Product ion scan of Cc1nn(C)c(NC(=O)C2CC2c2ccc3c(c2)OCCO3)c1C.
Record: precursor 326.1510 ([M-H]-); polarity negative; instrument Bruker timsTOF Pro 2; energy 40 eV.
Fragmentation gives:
m/z INTENSITY label
147.0450 100 C9H7O2-
124.0884 34 C6H10N3-
119.0511 18 C8H7O-
105.0353 17 C7H5O-
91.0559 15 C7H7-
145.0299 13 C9H5O2-
326.1521 13 C18H20N3O3-
129.0346 12 C9H5O-
174.0322 12
77.0405 11 C6H5-
109.0653 11 C7H9O-
173.0249 7 C10H5O3-
146.0369 7
270.1259 6 C15H16N3O2-
103.0555 5 C8H7-
117.0336 5 C8H5O-
201.0541 3
298.1182 3 C16H16N3O3-
130.0427 2 C7H4N3-
101.0399 2 C8H5-
